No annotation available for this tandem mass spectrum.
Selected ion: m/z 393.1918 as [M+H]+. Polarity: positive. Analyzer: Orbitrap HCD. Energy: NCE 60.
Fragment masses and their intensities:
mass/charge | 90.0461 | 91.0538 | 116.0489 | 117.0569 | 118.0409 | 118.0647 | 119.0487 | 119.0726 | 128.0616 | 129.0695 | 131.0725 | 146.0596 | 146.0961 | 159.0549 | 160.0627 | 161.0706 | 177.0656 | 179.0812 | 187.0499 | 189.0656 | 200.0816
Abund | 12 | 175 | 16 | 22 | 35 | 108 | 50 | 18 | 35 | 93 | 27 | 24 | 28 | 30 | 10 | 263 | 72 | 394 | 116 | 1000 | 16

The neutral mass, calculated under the [M+H]+ assumption, is 393.1918 - 1.0073 = 392.1845 Da.
Candidates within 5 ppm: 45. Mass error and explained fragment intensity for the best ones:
C22H24N4O3 -0.8 ppm, 100%
C17H25ClN8O +1.4 ppm, 100%
C16H25N8O2P +1.8 ppm, 100%
C15H21FN10O2 +3.1 ppm, 100%
C19H25FN4O4 -3.7 ppm, 100%
Equal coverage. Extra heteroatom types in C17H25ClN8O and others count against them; C22H24N4O3 stands (-0.8 ppm, RDBE 13).
Product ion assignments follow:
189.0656 C10H9N2O2+, loss of C12H16N2O
187.0499 C10H7N2O2+, loss of C12H18N2O
161.0706 C9H9N2O+, loss of C13H16N2O2
118.0647 C8H8N+, loss of C14H17N3O3
91.0538 C7H7+, loss of C15H18N4O3; benzyl/tropylium
Substructures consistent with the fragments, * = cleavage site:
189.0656 *C(=O)c1cccc(N2CCNC2=O)c1
187.0499 *C(=O)c1cccc(N2CCNC2=O)c1
161.0706 *c1cccc(N2CCNC2=O)c1
118.0647 *c1ccc(CN(*)C)cc1
The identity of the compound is CN(Cc1ccc(C(=O)NC2CC2)cc1)C(=O)c1cccc(N2CCNC2=O)c1, formula C22H24N4O3.
